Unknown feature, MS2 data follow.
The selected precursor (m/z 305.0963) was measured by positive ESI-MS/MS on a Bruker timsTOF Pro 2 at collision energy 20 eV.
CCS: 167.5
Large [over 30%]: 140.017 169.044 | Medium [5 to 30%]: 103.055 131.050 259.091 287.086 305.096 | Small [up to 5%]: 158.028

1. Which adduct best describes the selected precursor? [M+H]+
2. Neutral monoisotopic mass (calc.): 304.0882
3. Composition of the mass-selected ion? C15H17N2O3S+
4. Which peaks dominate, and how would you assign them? 287.086 C15H15N2O2S+, 259.091 C14H15N2OS+, 169.044 C7H9N2OS+, 140.017 C6H6NOS+, 131.050 C9H7O+, 103.055 C8H7+
5. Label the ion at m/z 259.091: C14H15N2OS+
6. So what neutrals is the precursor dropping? H2O (water) to 287.086, CH2O2 (formic acid (or H2O + CO)) to 259.091
7. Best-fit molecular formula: C15H16N2O3S
8. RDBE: 9
9. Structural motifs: carboxylic acid, amide, benzene ring, thiazole
10. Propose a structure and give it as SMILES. Cc1nc(C(=O)NCC(C(=O)O)c2ccccc2)c(C)s1
11. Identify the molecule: 3-[(2,5-dimethyl-1,3-thiazol-4-yl)formamido]-2-phenylpropanoic acid
